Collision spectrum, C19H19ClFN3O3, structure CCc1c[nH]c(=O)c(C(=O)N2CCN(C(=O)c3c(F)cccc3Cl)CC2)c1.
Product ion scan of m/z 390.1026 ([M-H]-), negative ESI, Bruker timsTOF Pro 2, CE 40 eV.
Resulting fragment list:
strong (>30%): 191.082 [C10H11N2O2-] 128.991 [C6H3ClF-] 217.099 [C12H13N2O2-]
medium (5-30%): 122.060 [C7H8NO-] 173.072 [C10H9N2O-] 174.055 [C10H8NO2-] 199.089 111.056 [C5H7N2O-]
